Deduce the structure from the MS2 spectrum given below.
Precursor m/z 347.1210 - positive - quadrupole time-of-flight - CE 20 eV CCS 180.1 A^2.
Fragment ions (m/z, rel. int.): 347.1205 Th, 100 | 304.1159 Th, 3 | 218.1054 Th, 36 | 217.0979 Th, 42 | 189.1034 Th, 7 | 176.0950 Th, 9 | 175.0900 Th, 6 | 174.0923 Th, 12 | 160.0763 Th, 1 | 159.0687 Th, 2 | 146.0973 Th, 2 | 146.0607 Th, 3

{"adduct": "[M+H]+", "formula": "C18H16F2N2O3", "smiles": "NC(=O)c1cccc2c1CCCN2C(=O)COc1ccc(F)cc1F", "name": "1-[2-(2,4-difluorophenoxy)acetyl]-1,2,3,4-tetrahydroquinoline-5-carboxamide"}
